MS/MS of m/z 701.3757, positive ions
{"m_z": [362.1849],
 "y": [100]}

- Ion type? [2M+Na]+
- What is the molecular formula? C20H25N3O2
- What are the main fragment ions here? 362.1849 C20H25N3NaO2+
- Which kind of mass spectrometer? Bruker timsTOF Pro 2
- Energy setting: 20 eV
- CCS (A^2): 258.3
